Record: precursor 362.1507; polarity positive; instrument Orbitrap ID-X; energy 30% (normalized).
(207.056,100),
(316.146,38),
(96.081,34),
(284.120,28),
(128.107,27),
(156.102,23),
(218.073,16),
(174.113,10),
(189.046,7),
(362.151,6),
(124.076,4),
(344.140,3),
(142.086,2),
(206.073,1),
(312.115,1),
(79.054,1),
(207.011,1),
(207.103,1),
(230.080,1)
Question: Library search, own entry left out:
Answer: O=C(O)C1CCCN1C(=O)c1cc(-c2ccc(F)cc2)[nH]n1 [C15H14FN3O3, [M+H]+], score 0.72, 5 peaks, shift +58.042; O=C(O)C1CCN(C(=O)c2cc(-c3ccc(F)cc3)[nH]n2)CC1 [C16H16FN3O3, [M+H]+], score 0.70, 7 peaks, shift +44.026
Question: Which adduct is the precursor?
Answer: [M+H]+
Question: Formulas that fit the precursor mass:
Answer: C18H20FN3O4 (-1.0 ppm), C19H21F2N3S (+2.8 ppm), C13H23F4N3O2S (-3.6 ppm), C12H24N7O2PS (-4.3 ppm), C14H27F3NO2PS (-5.0 ppm); 41 CHNOPSFCl formulas within 5 ppm
Question: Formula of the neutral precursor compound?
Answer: C18H20FN3O4
Question: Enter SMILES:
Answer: COCC1(C(=O)O)CCN(C(=O)c2cc(-c3ccc(F)cc3)n[nH]2)CC1
